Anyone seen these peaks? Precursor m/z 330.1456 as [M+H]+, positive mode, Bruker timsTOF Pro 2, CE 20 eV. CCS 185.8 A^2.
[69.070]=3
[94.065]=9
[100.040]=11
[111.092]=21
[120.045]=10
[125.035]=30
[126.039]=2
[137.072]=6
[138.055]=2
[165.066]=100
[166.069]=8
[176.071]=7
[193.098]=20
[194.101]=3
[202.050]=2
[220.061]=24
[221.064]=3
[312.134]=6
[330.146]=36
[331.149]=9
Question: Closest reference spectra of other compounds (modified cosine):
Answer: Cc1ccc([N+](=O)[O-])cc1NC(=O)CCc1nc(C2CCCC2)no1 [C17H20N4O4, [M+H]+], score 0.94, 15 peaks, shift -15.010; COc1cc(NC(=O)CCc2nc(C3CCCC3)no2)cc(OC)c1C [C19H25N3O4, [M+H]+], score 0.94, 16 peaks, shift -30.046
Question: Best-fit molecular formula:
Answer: C17H19N3O4
Question: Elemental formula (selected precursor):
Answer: C17H20N3O4+
Question: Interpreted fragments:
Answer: 193.098 C10H13N2O2+, 165.066 C8H9N2O2+, 125.035 C5H5N2O2+, 120.045 C7H6NO+, 111.092 C6H11N2+
Question: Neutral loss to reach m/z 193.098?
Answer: C7H7NO2
Question: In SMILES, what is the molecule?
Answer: O=C(CCc1nc(C2CCCC2)no1)Nc1ccc(C(=O)O)cc1
